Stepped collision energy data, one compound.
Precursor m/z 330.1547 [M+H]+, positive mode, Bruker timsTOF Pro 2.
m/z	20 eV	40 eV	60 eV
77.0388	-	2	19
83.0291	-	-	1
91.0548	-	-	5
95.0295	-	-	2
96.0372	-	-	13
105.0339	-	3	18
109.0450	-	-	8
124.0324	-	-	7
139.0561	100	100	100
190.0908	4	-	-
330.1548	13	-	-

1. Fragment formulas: 139.0561 C8H8FO+, 105.0339 C7H5O+, 96.0372 C6H5F+, 77.0388 C6H5+
2. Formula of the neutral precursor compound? C16H24FNO3S
3. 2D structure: COc1ccc(CN(C)C2CCCCC2S(C)(=O)=O)cc1F
